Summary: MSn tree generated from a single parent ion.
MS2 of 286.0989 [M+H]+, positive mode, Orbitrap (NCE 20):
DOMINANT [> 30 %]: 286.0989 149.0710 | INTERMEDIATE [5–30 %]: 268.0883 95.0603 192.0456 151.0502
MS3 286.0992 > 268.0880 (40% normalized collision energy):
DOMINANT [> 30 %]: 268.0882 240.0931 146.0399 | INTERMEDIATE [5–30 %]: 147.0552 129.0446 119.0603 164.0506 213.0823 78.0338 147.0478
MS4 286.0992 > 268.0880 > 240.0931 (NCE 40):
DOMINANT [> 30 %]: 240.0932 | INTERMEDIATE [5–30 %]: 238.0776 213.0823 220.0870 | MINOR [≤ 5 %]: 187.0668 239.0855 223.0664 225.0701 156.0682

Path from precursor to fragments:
C15H13FN3O2+ -(H2O)-> C15H11FN3O+ -(CO)-> C14H11FN3+
Proposed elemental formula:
C15H12FN3O2
Predicted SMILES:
O=C(Nc1cccnc1)C1CC(c2ccc(F)cc2)=NO1
